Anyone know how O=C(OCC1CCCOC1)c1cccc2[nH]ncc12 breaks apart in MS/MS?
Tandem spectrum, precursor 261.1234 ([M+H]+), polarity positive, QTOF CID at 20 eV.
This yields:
(261.124 6) [C14H17N2O3+]
(163.051 11) [C8H7N2O2+]
(145.040 100) [C8H5N2O+]
(81.070 5) [C6H9+]
